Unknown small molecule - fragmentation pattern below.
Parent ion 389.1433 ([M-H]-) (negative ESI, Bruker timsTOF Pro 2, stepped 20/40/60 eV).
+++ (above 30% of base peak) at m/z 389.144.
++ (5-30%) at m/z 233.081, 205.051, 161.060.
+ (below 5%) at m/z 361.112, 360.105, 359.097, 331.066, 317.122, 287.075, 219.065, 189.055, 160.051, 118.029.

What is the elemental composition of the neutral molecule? C19H20F2N4O3
Which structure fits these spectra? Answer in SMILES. c1(C(=O)OCC)c(C)nn2c(=O)cc(CN(CC)c3ccc(F)c(F)c3)[nH]c12
